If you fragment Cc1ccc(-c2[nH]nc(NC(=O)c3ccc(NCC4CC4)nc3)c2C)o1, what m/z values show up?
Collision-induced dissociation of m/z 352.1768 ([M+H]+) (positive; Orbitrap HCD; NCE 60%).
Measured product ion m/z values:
178.097 9 C9H12N3O+
175.086 14 C10H11N2O+
175.050 12 C9H7N2O2+
133.076 9 C8H9N2+
133.039 12 C7H5N2O+
121.039 100 C6H5N2O+
119.060 7 C7H7N2+
111.055 6
107.060 18 C6H7N2+
96.044 12
95.060 27 C5H7N2+
66.033 9 C4H4N+
55.054 57 C4H7+
